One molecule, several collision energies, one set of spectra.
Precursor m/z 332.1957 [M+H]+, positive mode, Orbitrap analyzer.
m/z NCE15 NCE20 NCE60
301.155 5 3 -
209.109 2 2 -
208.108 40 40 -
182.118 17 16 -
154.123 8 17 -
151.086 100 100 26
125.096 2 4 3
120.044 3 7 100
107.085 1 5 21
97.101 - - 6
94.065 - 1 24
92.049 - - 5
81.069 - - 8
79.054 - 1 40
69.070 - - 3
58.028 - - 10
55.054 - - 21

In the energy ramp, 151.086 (C8H11N2O+) starts as the base peak and 120.044 (C7H6NO+) ends as it.
FORMULA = C18H25N3O3
SMILES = CNC(=O)c1ccc(NC(=O)CNC(=O)CCC2CCCC2)cc1
